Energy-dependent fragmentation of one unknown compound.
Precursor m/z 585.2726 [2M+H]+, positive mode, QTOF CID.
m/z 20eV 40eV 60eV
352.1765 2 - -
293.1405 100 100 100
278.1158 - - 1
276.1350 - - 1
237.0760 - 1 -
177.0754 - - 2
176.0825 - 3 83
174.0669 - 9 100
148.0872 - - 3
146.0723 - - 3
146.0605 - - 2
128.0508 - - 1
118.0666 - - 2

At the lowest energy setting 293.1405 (C17H17N4O+) is the base peak; at the highest, 174.0669 (C9H8N3O+) is.
Determine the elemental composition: C17H16N4O. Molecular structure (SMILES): c1ccc2c(c1)CCN2C(=O)c1cnc2c(c1)c(C)nn2C.
